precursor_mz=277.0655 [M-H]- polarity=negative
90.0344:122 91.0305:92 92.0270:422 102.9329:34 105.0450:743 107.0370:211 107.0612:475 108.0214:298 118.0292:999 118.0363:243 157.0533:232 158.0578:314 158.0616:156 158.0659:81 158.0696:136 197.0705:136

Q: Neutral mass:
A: 278.0725
Q: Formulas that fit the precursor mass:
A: C13H14N2O3S (+0.9 ppm), C11H16F2N2S2 (+1.7 ppm), C9H18F3O2PS (+3.8 ppm), C7H15N6O2PS (+4.7 ppm); 42 CHNOPSFCl formulas within 10 ppm
Q: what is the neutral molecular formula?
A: C13H14N2O3S
Q: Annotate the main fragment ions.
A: 107.0612 C6H7N2-; 105.0450 C6H5N2-; 92.0270 C6H4O-; 91.0305 C5H3N2-; 90.0344 C6H4N-
Q: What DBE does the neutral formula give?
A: 8
Q: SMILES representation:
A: COc1ccc(S(=O)(=O)Nc2cc(C)ccn2)cc1
Q: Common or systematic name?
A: 4-methoxy-N-(4-methylpyridin-2-yl)benzene-1-sulfonamide
Q: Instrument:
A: Bruker timsTOF Pro 2
Q: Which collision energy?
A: 60 eV
Q: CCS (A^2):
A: 165.7
